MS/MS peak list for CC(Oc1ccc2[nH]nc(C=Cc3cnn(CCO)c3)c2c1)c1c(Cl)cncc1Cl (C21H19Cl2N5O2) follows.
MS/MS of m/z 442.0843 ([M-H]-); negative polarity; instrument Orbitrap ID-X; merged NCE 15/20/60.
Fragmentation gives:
442.0835:8[C21H18Cl2N5O2-] 268.0956:100 237.0777:6[C13H9N4O-] 223.0621:4[C12H7N4O-] 210.0668:5[C12H8N3O-] 208.0512:25[C12H6N3O-] 207.0435:4 196.0512:4
